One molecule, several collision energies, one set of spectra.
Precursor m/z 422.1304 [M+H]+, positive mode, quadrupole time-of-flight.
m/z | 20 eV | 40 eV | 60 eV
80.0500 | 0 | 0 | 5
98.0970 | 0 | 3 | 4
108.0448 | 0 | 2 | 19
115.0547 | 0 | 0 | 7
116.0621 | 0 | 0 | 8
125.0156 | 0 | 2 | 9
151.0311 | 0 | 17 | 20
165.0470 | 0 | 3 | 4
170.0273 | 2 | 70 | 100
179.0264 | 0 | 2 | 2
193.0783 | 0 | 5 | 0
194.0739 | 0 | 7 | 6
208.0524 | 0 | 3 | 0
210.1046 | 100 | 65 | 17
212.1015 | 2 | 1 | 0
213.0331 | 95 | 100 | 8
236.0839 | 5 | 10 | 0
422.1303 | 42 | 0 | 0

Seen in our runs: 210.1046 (C12H17ClN+) tops the low-energy scan, 170.0273 (C7H8NO2S+) tops the high-energy scan.
1. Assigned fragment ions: 236.0839 C13H15ClNO+, 213.0331 C8H9N2O3S+, 210.1046 C12H17ClN+, 170.0273 C7H8NO2S+, 151.0311 C9H8Cl+, 108.0448 C6H6NO+
2. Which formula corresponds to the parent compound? C20H24ClN3O3S
3. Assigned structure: CC1(c2ccc(Cl)cc2)CCN(C(=O)NCc2ncccc2S(C)(=O)=O)CC1
4. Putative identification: 4-(4-chlorophenyl)-N-[(3-methanesulfonylpyridin-2-yl)methyl]-4-methylpiperidine-1-carboxamide
